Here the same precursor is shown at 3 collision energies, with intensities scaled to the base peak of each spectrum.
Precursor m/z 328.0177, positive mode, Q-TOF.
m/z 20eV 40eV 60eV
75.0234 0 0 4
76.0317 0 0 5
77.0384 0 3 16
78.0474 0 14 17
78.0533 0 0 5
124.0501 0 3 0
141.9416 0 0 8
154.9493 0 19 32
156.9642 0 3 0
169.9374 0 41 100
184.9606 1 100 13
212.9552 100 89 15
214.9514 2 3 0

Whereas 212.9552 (C8H6BrO2+) is the most intense fragment under gentle conditions, 169.9374 (C6H3BrO+) prevails under harsh ones.
- The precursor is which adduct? [M+H]+
- Peak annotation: 212.9552 C8H6BrO2+; 184.9606 C7H6BrO+; 169.9374 C6H3BrO+; 154.9493 C6H4Br+; 78.0474 C6H6+; 77.0384 C6H5+
- Which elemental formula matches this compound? C13H14BrNO4
- Give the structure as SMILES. Brc1ccc(OC)cc1C(=O)N(CC(=O)O)C1CC1
